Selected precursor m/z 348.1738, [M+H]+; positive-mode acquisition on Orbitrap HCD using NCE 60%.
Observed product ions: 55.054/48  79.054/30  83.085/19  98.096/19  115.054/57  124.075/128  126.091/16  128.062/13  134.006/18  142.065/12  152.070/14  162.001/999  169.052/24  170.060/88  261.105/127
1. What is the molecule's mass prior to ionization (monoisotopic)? 347.1667
2. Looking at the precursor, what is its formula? C18H26N3O2S+
3. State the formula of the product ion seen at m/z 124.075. C7H10NO+
4. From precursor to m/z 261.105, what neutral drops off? C4H9NO
5. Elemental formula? C18H25N3O2S
6. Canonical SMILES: c1(NC(=S)NC(=O)C(C)C)ccc(C(=O)N2CCCCCC2)cc1
